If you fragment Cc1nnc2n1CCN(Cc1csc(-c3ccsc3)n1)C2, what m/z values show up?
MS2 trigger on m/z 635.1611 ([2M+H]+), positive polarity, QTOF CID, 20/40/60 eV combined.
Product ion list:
mass = [318.0845, 138.0908, 179.9943, 137.0828, 182.0099]
intensity = [999, 200, 124, 73, 30]
annotation = ["C14H16N5S2+", "C6H10N4+", "C8H6NS2+", "C6H9N4+", "C8H8NS2+"]
CCS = 236.9
